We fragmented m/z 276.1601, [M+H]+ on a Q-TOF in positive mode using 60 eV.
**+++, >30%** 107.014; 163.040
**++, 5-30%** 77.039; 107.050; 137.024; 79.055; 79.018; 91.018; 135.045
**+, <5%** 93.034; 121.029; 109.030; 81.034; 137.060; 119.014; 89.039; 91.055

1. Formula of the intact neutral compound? C16H21NO3
2. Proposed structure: CCCC1(CNC(=O)c2cccc3c2OCCO3)CC1
